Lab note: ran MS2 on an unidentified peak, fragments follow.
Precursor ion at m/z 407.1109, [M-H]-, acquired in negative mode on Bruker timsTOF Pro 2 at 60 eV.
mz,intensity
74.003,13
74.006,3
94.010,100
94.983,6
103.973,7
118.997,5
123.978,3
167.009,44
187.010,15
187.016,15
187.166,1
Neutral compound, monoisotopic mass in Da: 408.1180. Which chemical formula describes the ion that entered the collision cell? C17H17F2N6O2S-. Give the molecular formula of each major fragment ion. 187.016 C7H5F2N2S-, 167.009 C7H4FN2S-. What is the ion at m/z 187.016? C7H5F2N2S-. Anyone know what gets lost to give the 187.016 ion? C10H12N4O2. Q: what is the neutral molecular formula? C17H18F2N6O2S. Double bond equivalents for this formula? 11. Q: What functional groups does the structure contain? amide; lactam; thiophene; pyrazole. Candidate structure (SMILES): O=C1C(NC(=O)c2cc3c(C(F)F)nn(C)c3s2)CCN1c1cc(C)nn1C.
